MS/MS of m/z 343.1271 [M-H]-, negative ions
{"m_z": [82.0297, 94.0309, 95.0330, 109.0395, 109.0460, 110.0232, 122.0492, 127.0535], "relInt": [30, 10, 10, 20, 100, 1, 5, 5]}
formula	C19H18F2N2O2
smiles	O=C1CCC(C(=O)NC(Cc2cccc(F)c2)c2cccc(F)c2)N1
instrument	Bruker timsTOF Pro 2
collision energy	60 eV
ccs	181.3
